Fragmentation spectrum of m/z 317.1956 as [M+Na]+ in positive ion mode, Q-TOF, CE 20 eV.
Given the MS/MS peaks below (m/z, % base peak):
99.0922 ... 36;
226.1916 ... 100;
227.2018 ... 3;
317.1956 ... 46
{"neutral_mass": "294.2056", "candidate_formulas": "C15H26N4O2 (+2.7 ppm), C10H27ClN8 (+5.6 ppm), C12H30N4O2S (-8.7 ppm); 10 CHNOPSFCl formulas within 10 ppm", "formula": "C15H26N4O2", "fragments": "226.1916 C12H24N3O+, 99.0922 C5H11N2+", "smiles": "N1(C(=O)NC(C)C(C)(C)C)CCN(Cc2ccon2)CC1"}
